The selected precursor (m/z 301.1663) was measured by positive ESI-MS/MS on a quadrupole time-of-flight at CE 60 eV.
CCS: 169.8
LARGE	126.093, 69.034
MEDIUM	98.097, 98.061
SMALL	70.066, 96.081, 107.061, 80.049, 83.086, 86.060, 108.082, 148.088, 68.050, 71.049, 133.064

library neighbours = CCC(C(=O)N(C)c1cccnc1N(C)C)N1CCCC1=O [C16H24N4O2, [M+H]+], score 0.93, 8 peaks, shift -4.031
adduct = [M+H]+
formula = C16H20N4O2
fragments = 126.093 C7H12NO+, 98.097 C6H12N+, 69.034 C4H5O+
smiles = CCC(C(=O)Nc1ccc2c(C)n[nH]c2c1)N1CCCC1=O
